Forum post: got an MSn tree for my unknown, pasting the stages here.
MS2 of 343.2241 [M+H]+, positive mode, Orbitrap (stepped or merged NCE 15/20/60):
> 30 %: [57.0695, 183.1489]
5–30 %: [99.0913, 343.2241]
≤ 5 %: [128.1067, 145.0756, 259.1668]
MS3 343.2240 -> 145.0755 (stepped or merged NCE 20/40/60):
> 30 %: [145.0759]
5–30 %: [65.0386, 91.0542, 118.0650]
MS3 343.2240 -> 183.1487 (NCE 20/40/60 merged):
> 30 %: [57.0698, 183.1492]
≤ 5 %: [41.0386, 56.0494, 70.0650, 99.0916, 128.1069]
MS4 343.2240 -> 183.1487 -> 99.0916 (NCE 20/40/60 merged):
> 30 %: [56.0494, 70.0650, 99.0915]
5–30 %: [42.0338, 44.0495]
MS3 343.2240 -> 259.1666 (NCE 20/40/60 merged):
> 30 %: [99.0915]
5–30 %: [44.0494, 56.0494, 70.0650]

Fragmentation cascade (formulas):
C18H27N6O+ -(C8H8N4)-> C10H19N2O+ -(C5H8O)-> C5H11N2+
C18H27N6O+ -(C5H8O)-> C13H19N6+
- Deduce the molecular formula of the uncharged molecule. C18H26N6O
- What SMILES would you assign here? Cc1ccc(-n2nnnc2CN2CCN(C(=O)C(C)(C)C)CC2)cc1
